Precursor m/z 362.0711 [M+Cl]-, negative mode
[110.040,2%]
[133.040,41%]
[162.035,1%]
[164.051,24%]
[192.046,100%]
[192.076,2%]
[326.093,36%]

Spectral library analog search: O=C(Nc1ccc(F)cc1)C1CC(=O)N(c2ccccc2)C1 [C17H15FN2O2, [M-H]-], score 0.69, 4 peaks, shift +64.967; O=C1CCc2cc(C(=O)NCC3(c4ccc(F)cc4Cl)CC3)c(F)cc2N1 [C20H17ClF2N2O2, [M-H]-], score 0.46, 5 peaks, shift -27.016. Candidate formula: C17H14FN3O3. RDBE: 12. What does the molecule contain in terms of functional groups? amide, benzene ring, aryl fluoride. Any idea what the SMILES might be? O=C(CCC(=O)Nc1noc2ccccc12)Nc1ccc(F)cc1. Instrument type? Orbitrap ID-X. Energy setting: merged NCE 15/20/60.
